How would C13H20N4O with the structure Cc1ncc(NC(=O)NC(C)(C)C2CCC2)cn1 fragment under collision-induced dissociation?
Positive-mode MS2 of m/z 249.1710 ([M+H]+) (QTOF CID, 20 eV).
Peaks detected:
Strong [over 30%]: 136.0512 [C6H6N3O+] 110.0719 [C5H8N3+] 249.1718 [C13H21N4O+]
Medium [5 to 30%]: 153.0781 [C6H9N4O+] 97.1018 [C7H13+]
Weak [up to 5%]: 83.0606 [C4H7N2+]
CCS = 167.5
